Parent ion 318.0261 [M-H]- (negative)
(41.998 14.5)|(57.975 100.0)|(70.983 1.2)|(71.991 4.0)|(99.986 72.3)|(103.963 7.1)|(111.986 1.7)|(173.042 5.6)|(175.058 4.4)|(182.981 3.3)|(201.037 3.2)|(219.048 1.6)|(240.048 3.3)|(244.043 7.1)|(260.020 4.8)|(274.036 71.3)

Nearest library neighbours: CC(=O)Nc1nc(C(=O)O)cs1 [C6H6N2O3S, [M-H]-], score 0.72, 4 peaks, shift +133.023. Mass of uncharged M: 319.0337. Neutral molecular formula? C15H13NO3S2. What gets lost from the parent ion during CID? CO2 (carbon dioxide) to 274.036. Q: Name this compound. Epalrestate. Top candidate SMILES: CC(=Cc1ccccc1)C=C1SC(=S)N(CC(=O)O)C1=O. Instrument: Orbitrap ID-X. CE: merged NCE 15/20/60.
